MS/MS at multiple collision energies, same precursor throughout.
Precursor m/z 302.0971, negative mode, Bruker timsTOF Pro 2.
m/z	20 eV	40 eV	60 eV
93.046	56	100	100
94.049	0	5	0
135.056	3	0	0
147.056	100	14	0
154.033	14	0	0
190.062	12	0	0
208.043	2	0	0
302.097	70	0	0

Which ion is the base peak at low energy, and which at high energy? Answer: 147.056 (C8H7N2O-) and 93.046 (C5H5N2-), respectively.
Identify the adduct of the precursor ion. [M-H]-. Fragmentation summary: 190.062 C9H8N3O2-, 154.033 C7H8NOS-, 147.056 C8H7N2O-, 93.046 C5H5N2-. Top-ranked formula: C15H17N3O2S. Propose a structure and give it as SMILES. N(C(=O)CCNC(=O)c1sccc1CC)c1ccncc1.
